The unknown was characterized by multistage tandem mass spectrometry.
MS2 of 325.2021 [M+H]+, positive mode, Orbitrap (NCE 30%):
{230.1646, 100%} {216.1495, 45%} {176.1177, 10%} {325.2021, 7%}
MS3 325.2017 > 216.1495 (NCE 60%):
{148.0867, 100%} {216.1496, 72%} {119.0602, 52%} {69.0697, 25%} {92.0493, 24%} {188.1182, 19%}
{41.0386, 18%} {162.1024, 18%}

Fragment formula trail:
C19H25N4O+ -(C6H7NO)-> C13H18N3+
- Empirical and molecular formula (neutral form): C19H24N4O
- Can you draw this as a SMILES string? Cc1nc2c(c(N3CCCC(COc4ccncc4)C3)n1)CCC2
